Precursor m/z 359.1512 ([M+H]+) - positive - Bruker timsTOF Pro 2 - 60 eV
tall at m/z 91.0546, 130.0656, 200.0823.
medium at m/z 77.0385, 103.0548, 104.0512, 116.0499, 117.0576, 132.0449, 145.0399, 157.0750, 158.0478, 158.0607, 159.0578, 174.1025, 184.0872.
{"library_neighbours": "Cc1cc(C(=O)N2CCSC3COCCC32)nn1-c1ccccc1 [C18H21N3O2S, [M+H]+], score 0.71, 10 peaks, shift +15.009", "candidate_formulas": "C14H18N10S (+0.7 ppm), C15H23ClF4N2O (+1.2 ppm), C21H18N4O2 (+2.6 ppm), C12H21F3N4O5 (-6.9 ppm); 76 CHNOPSFCl formulas within 10 ppm", "formula": "C21H18N4O2", "fragments": "200.0823 C11H10N3O+; 130.0656 C9H8N+; 91.0546 C7H7+", "rdbe": "15", "smiles": "Cc1ccc(-c2cc(C(=O)Nc3cccc(-c4nccn4C)c3)on2)cc1"}
